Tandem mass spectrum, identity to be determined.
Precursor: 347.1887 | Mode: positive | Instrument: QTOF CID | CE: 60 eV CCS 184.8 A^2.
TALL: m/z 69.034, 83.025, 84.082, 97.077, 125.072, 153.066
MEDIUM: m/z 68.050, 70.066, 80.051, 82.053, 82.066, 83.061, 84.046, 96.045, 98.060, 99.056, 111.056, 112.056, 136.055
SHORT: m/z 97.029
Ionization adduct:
[M+H]+
Formula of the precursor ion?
C18H24FN4O2+
What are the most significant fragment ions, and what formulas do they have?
153.066 C7H9N2O2+; 112.056 C6H7FN+; 97.077 C5H9N2+; 96.045 C5H6NO+; 84.082 C5H10N+; 82.053 C4H6N2+; 69.034 C4H5O+; 68.050 C4H6N+
What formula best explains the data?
C18H23FN4O2
Best-matching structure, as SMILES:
Cc1noc(CCCC(=O)N2CCC(Nc3ccc(F)cc3)CC2)n1
